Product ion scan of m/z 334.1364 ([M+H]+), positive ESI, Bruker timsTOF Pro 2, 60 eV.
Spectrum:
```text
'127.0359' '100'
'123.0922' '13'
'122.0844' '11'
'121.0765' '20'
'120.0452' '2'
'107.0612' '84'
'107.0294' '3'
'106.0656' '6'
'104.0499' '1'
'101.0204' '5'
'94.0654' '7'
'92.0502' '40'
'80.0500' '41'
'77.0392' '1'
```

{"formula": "C17H17F2N3O2", "smiles": "C(c1ccncc1)N(C)C(=O)CNC(=O)Cc1c(F)cccc1F"}
